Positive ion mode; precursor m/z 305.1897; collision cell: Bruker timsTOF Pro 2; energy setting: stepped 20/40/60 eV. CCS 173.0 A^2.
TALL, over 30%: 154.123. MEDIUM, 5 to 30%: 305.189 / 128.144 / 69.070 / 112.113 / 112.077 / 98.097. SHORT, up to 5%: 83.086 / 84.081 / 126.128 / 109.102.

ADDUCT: [M+H]+
PRECURSOR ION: C14H29N2O3S+
FORMULA: C14H28N2O3S
RDBE: 2
GROUPS: urea; piperidine
SMILES: C(=O)(NC(C)CS(=O)(=O)CC)N1CCC(C(C)C)CC1
